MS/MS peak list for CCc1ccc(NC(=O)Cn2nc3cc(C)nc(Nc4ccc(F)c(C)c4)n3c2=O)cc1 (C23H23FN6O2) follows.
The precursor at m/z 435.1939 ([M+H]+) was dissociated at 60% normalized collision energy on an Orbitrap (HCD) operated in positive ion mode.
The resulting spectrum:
67.0287 (14)
83.0600 (9)
108.0552 (27)
126.0659 (7)
145.0519 (11)
160.0754 (28)
177.0455 (7)
196.0865 (6)
201.0692 (7)
216.0928 (80)
231.1038 (34)
233.1194 (28)
243.1037 (17)
257.0829 (100)
258.0906 (56)
259.0985 (91)
